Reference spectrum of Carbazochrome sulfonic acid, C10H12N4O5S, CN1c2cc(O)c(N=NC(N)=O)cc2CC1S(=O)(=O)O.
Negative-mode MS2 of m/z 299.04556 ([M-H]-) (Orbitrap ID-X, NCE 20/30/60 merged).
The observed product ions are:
mz[79.95699] = 18
mz[80.96480] = 100
mz[131.03728] = 7
mz[146.06097] = 12
mz[174.06723] = 10
mz[256.03917] = 49
mz[282.01854] = 12
mz[299.04483] = 31
